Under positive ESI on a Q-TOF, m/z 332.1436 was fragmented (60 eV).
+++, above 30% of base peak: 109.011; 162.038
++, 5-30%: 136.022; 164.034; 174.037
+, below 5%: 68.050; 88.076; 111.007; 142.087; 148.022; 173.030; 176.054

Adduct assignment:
[M+H]+
Determine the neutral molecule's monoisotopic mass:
331.1354
Candidate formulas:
C12H16F3N7O (-1.6 ppm), C15H26NO3PS (-2.3 ppm), C17H21N3O2S (+2.6 ppm), C10H18FN9OS (+7.3 ppm), C18H22NO3P (+7.8 ppm); 55 CHNOPSFCl formulas within 10 ppm
Candidate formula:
C17H21N3O2S
Top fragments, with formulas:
174.037 C10H8NS+; 173.030 C10H7NS+; 162.038 C9H8NS+; 148.022 C8H6NS+; 136.022 C7H6NS+; 68.050 C4H6N+
Structure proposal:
O=C(CCN1CC(c2nc3ccccc3s2)C1)N1CCOCC1
